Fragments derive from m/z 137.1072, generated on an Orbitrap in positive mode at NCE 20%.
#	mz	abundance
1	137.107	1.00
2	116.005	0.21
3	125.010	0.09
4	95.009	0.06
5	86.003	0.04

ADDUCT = [M+H]+
FORMULA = C8H12N2
